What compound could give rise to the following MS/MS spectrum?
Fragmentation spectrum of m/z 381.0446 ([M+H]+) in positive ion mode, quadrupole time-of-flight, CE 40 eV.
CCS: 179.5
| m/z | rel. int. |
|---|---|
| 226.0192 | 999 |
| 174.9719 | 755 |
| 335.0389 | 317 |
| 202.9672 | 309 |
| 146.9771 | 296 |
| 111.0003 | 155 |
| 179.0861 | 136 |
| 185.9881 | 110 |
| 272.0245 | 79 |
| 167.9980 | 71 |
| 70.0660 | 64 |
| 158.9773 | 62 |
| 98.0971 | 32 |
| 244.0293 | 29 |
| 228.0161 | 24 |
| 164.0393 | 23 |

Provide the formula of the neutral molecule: C14H18Cl2N2O4S. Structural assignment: CCNS(=O)(=O)C1CCN(C(C(=O)O)c2cccc(Cl)c2Cl)C1.
